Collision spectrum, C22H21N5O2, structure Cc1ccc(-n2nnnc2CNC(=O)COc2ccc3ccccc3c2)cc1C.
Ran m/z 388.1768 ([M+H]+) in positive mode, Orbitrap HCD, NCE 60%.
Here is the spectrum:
105.070 176
129.070 464
132.081 182
147.091 381
155.060 159
157.065 408
159.091 999
174.103 228
